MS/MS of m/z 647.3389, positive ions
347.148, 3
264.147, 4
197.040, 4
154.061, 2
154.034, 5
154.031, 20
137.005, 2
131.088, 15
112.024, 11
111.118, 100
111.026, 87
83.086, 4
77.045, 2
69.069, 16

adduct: [2M+H]+
formula: C16H25N3O2S
smiles: CC1CCC(C)(NC(=O)CC(NC(N)=O)c2cccs2)CC1
instrument: Bruker timsTOF Pro 2
collision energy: 60 eV
ccs: 251.7
